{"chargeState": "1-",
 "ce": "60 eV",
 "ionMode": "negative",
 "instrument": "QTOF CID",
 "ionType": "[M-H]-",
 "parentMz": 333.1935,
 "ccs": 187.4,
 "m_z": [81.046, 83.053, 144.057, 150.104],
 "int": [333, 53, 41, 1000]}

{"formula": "C17H26N4O3", "name": "3-{1-[2-(cyclopentyloxy)propanoyl]piperidin-3-yl}-1H-pyrazole-5-carboxamide", "smiles": "CC(OC1CCCC1)C(=O)N1CCCC(c2cc(C(N)=O)[nH]n2)C1"}
